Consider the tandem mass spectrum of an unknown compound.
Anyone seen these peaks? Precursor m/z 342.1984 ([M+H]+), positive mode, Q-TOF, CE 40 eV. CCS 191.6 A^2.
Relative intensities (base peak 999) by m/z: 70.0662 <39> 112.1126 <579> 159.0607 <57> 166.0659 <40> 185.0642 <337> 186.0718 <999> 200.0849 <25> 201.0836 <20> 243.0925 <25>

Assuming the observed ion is [M+H]+, M is 342.1984 - 1.0073 = 341.1911 Da.
Accurate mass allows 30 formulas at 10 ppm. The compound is C20H24FN3O (+2.3 ppm, 10 rings plus double bonds).
Peak-by-peak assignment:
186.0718 C12H9FN+, loss of C8H16N2O
185.0642 C12H8FN+, loss of C8H17N2O
166.0659 C9H9FNO+, loss of C11H16N2
112.1126 C7H14N+, loss of C13H11FN2O
70.0662 C4H8N+, loss of C16H17FN2O
Here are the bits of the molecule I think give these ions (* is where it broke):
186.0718 *C(c1ccncc1)c1ccc(F)cc1
185.0642 *C(c1ccncc1)c1ccc(F)cc1
166.0659 *CC(=O)NC(*)c1ccc(F)cc1
112.1126 *CN1CCC(C)CC1
Taken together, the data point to CC1CCN(CC(=O)NC(c2ccncc2)c2ccc(F)cc2)CC1 (C20H24FN3O).
